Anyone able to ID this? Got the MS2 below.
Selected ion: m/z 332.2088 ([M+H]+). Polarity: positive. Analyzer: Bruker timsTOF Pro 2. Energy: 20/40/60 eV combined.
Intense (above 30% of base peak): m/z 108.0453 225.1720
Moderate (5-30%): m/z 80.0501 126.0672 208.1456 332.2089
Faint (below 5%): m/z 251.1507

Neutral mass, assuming [M+H]+: 332.2088 - 1.0073 = 331.2015 Da.
Entry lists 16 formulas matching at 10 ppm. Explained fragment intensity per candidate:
C14H26FN5O3 -1.3 ppm, 98%
C17H25N5O2 +2.1 ppm, 100%
C15H30N3O3P -2.9 ppm, 100%
C11H27F2N5O4 -4.8 ppm, 98%
C14H29N5O2S -8.1 ppm, 98%
Candidate C17H25N5O2 preferred (+2.1 ppm, RDBE 8); candidates such as C15H30N3O3P achieve the same coverage only with more heteroatom kinds.
Reading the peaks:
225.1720 C11H21N4O+, loss of C6H5NO
208.1456 C11H18N3O+, loss of C6H8N2O
126.0672 C5H8N3O+, loss of C12H18N2O
108.0453 C6H6NO+, loss of C11H20N4O
80.0501 C5H6N+, loss of C12H20N4O2
Structural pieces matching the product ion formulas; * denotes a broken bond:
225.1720 *NC1CCCCC1Cc1nn(C)c(=O)n1C
208.1456 *C1CCCCC1Cc1nn(C)c(=O)n1C
126.0672 *Cc1nn(C)c(=O)n1C
108.0453 *C(=O)c1c[nH]cc1C
All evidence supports C17H25N5O2 with the connectivity Cc1c[nH]cc1C(=O)NC1CCCCC1Cc1nn(C)c(=O)n1C.
